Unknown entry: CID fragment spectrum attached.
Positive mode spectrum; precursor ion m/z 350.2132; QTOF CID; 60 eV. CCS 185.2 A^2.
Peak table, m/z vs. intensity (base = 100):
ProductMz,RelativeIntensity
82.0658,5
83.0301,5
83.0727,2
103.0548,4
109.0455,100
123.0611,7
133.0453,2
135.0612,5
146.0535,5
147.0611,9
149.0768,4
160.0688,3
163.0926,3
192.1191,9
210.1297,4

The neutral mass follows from [M+H]+ as 350.2132 - 1.0073 = 349.2059 Da.
Of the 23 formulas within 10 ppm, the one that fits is C20H28FNO3 (+1.7 ppm, RDBE 7).
Sub-formulas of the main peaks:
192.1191 C12H15FN+, loss of C8H14O3
147.0611 C10H8F+, loss of C10H21NO3
146.0535 C10H7F+, loss of C10H22NO3
135.0612 C9H8F+, loss of C11H21NO3
123.0611 C8H8F+, loss of C12H21NO3
109.0455 C7H6F+, loss of C13H23NO3; fluorobenzyl
82.0658 C5H8N+, loss of C15H21FO3
Each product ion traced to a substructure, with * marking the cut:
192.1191 *CC1(Cc2ccc(F)cc2)CCN(*)C1
109.0455 *Cc1ccc(F)cc1
Our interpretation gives 2-(cyclohexyloxy)-1-{3-[(4-fluorophenyl)methyl]-3-(hydroxymethyl)pyrrolidin-1-yl}ethan-1-one (C20H28FNO3): O=C(COC1CCCCC1)N1CCC(CO)(Cc2ccc(F)cc2)C1
